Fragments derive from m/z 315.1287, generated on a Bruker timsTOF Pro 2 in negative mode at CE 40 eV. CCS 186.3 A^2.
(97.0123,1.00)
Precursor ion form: [M-H]-
Candidate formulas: C17H26Cl2O (-0.3 ppm), C16H20N4OS (+0.6 ppm), C11H24O10 (-3.1 ppm); 43 CHNOPSFCl formulas within 10 ppm
Molecular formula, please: C16H20N4OS
Can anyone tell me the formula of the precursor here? C16H19N4OS-
Structure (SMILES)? Cc1csc(C(=O)Nc2ccc(N3CCN(C)CC3)nc2)c1
